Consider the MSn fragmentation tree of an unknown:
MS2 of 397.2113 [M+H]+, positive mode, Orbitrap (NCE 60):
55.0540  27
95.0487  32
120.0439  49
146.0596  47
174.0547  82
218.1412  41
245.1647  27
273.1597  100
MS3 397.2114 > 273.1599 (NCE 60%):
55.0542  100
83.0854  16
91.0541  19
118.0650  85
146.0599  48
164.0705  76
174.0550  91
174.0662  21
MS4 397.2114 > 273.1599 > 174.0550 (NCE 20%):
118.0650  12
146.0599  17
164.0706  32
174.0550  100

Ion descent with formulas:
C23H29N2O4+ -(C7H8O2)-> C16H21N2O2+ -(C6H13N)-> C10H8NO2+
Formula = C23H28N2O4
Smiles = COc1ccccc1OC(C)C(=O)Nc1cccc(C(=O)N2CCC(C)CC2)c1
